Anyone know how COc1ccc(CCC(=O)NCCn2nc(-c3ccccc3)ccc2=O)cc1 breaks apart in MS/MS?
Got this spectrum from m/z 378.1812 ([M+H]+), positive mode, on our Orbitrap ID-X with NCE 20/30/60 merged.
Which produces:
121.0644;0.57,171.0915;0.03,173.0709;0.03,199.0864;1.00,206.1176;0.38,216.1132;0.57,378.1810;0.17
